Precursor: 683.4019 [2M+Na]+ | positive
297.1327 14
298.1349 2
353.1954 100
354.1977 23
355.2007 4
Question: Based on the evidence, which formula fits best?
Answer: C18H26N4O2
Question: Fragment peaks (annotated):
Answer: 353.1954 C18H26N4NaO2+; 297.1327 C14H18N4NaO2+
Question: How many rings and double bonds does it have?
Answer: 8
Question: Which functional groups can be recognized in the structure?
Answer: amide, benzene ring
Question: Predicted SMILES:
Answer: CCC(CNC(=O)c1cn(C(C)(C)C)nn1)Oc1cccc(C)c1
Question: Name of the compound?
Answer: 1-tert-butyl-N-[2-(3-methylphenoxy)butyl]-1H-1,2,3-triazole-4-carboxamide
Question: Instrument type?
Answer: Bruker timsTOF Pro 2
Question: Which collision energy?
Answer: stepped 20/40/60 eV
Question: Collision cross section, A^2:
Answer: 275.8
